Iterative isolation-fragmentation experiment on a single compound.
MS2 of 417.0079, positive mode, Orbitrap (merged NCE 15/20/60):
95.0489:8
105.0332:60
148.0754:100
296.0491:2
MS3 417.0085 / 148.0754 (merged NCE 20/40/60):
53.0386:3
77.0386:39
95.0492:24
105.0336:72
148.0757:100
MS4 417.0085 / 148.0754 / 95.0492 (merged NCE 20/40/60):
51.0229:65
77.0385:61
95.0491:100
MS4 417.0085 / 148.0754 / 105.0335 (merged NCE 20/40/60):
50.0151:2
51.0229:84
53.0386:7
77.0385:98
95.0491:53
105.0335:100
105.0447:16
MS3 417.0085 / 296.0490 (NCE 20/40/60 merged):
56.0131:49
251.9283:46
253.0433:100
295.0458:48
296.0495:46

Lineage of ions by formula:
C16H15Cl2N2O5S+, minus C7H5Cl2NO4S gives C9H10NO+, minus C3H3N gives C6H7O+
C16H15Cl2N2O5S+, minus C7H5Cl2NO4S gives C9H10NO+, minus C2H5N gives C7H5O+
ADDUCT: [M+H]+
FORMULA: C16H14Cl2N2O5S
CLASS: Benzenoids > Benzene and substituted derivatives > Benzoic acids and derivatives
SMILES: NS(=O)(=O)c1cc(C(=O)OCCNC(=O)c2ccccc2)c(Cl)cc1Cl
